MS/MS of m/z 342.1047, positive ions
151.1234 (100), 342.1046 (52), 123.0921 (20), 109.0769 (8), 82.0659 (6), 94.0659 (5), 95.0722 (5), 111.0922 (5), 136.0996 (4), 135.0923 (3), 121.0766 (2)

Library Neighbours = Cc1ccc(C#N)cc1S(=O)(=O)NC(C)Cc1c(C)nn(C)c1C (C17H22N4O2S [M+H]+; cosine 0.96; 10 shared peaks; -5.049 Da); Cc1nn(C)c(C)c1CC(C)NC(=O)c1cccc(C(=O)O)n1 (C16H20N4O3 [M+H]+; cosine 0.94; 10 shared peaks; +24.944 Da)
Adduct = [M+H]+
Formula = C15H20ClN3O2S
Smiles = Clc1ccc(S(=O)(=O)NC(C)Cc2c(C)nn(C)c2C)cc1
Instrument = Bruker timsTOF Pro 2
Collision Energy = 20/40/60 eV combined
Ccs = 177.3
